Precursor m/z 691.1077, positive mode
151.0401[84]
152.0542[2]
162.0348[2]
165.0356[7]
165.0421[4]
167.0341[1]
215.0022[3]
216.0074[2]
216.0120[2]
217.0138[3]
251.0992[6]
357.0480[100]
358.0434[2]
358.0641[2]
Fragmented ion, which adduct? [2M+Na]+
neutral_monoisotopic_mass: 334.0588
Formula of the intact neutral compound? C16H12F2N2O2S
Candidate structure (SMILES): CN(c1cc(F)ccc1F)S(=O)(=O)c1cccc2cccnc12
Instrument: Bruker timsTOF Pro 2
Energy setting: 60 eV
CCS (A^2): 229.3
